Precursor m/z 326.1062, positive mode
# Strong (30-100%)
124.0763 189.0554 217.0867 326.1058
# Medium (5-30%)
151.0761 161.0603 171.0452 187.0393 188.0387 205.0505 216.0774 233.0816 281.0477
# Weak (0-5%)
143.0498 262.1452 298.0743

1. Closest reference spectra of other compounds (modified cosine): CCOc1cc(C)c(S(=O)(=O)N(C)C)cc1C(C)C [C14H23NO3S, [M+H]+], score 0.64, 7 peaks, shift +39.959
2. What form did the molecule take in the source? [M+H]+
3. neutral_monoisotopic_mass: 325.0984
4. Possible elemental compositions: C15H19NO5S (+1.6 ppm), C7H19Cl2F2N7O (-2.1 ppm), C11H18F2N3O4P (-4.2 ppm); 58 CHNOPSFCl formulas within 10 ppm
5. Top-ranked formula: C15H19NO5S
6. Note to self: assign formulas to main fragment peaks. 281.0477 C13H13O5S+; 217.0867 C13H13O3+; 189.0554 C11H9O3+; 188.0387 C7H10NO3S+; 151.0761 C9H11O2+
7. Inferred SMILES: CCOc1ccccc1OCc1ccc(S(=O)(=O)N(C)C)o1
8. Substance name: 5-[(2-ethoxyphenoxy)methyl]-N,N-dimethylfuran-2-sulfonamide
9. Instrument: Bruker timsTOF Pro 2
10. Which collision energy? 20 eV
11. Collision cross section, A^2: 170.3
